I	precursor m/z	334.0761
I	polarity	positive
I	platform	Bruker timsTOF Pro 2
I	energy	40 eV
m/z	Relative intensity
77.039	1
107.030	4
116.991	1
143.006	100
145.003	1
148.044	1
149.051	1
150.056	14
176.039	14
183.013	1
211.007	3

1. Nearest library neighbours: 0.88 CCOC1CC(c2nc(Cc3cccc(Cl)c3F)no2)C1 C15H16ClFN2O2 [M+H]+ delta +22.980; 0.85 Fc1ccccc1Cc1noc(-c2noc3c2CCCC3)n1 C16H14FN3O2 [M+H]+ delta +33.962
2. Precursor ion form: [M+H]+
3. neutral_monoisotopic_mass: 333.0680
4. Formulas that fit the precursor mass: C16H13ClFN3O2 (+2.4 ppm), C22H8FN3 (-4.2 ppm), C8H17ClFN5O4S (+4.3 ppm), C10H18Cl2FN3O4 (+9.0 ppm), C15H21Cl2NOS (-9.8 ppm); 79 CHNOPSFCl formulas within 10 ppm
5. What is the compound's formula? C16H13ClFN3O2
6. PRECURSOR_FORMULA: C16H14ClFN3O2+
7. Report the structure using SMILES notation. Fc1c(Cl)cccc1Cc1noc(-c2noc3c2CCCC3)n1
